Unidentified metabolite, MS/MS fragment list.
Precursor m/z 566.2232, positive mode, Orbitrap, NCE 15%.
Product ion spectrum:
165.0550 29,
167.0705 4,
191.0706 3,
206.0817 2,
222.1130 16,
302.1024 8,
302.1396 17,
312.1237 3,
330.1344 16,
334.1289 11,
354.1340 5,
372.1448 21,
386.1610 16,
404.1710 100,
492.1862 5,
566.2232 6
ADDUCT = [M+H]+
FORMULA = C27H35NO12
NAME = Ipecoside
SMILES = C=CC1C(OC2OC(CO)C(O)C(O)C2O)OC=C(C(=O)OC)C1CC1c2cc(O)c(O)cc2CCN1C(C)=O
